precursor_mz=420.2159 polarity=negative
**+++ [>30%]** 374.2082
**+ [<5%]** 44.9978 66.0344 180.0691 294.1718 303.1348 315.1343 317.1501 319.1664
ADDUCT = [M+HCOO]-
FORMULA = C21H25N7
PRECURSOR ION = C22H26N7O2-
FRAGMENTS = 374.2082 C21H24N7-; 319.1664 C18H19N6-
CLASS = Organoheterocyclic compounds > Diazinanes > Piperazines
SMILES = Cc1cc(Nc2cc(N3CCN(C)CC3)nc(C=Cc3ccccc3)n2)n[nH]1
INSTRUMENT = Orbitrap ID-X
COLLISION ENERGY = stepped or merged NCE 15/20/60
